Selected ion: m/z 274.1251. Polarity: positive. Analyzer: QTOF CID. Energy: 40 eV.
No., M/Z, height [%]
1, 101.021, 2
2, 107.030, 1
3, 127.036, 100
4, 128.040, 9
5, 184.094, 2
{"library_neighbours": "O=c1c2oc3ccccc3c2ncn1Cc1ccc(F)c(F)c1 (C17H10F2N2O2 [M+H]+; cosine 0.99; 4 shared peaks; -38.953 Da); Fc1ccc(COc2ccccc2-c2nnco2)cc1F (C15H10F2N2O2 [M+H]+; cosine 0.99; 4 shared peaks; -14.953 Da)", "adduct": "[M+H]+", "formula": "C13H17F2NO3", "fragments": "127.036 C7H5F2+", "rdbe": "5", "smiles": "CCN(Cc1c(F)cccc1F)CC(C)(O)C(=O)O", "name": "3-{[(2,6-difluorophenyl)methyl](ethyl)amino}-2-hydroxy-2-methylpropanoic acid"}
